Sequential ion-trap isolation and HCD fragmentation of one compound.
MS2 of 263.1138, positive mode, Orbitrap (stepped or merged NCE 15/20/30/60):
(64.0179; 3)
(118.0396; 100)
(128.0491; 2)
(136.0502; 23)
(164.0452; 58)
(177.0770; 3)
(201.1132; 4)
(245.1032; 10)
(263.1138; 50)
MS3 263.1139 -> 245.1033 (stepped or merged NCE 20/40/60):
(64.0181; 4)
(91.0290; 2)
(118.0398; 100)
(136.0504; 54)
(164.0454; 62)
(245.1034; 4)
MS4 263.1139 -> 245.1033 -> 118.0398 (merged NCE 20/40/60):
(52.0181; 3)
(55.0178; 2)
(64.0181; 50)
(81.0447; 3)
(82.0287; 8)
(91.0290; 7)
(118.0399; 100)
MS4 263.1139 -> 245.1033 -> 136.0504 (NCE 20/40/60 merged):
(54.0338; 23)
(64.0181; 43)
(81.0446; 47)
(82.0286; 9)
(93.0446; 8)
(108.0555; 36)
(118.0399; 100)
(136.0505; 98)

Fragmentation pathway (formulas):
C12H15N4O3+ -(H2O)-> C12H13N4O2+ -(C6H9NO2)-> C6H4N3+
Which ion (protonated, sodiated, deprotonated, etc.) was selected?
[M+H]+
Chemical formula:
C12H14N4O3
Output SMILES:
CN(CCCC(=O)O)C(=O)c1ncnc2[nH]ccc12
What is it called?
4-[methyl(7H-pyrrolo[2,3-d]pyrimidine-4-carbonyl)amino]butanoic acid
